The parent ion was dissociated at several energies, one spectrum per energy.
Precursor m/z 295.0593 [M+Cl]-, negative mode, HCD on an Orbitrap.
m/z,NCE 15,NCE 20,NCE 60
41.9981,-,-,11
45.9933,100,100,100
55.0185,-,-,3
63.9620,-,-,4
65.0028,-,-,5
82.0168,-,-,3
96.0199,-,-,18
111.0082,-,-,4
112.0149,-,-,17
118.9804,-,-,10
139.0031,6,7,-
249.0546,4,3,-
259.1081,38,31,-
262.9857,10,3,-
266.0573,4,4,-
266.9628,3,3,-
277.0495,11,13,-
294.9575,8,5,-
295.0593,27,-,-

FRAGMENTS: 112.0149 C3H2N3O2-, 96.0199 C3H2N3O-, 45.9933 NO2-, 41.9981 CNO-
FORMULA: C12H12N4O3
CLASS: Organic 1,3-dipolar compounds > Allyl-type 1,3-dipolar organic compounds > Organic nitro compounds
SMILES: c1([N+](=O)[O-])nccn1CC(=O)NCc1ccccc1
NAME: Benznidazole
